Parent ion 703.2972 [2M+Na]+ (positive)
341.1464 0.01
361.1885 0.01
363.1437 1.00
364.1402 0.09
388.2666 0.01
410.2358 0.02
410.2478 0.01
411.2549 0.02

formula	C18H20N4O3
fragments	363.1437 C18H20N4NaO3+
instrument	Bruker timsTOF Pro 2
collision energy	20/40/60 eV combined
ccs	262.7
